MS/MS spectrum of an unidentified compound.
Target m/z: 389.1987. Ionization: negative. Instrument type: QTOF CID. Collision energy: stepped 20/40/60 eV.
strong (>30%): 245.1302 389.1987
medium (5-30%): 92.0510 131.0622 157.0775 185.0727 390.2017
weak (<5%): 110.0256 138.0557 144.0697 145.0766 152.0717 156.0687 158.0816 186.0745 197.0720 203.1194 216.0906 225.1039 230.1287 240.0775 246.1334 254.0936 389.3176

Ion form [M-H]-; neutral M computed as 389.1987 + 1.0073 = 390.2060.
formula_candidates=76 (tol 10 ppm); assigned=C23H26N4O2; error=+1.0 ppm; rdbe=13
Given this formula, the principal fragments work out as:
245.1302 C14H17N2O2-, loss of C9H8N2
185.0727 C11H9N2O-, loss of C12H16N2O
157.0775 C10H9N2-, loss of C13H16N2O2
131.0622 C8H7N2-, loss of C15H18N2O2
92.0510 C6H6N-, loss of C17H19N3O2
Structure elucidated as N1(c2ccccc2)CCC(N(CC)C(=O)CCc2nc3c(C)cccc3[nH]2)C1=O; its formula is C23H26N4O2.
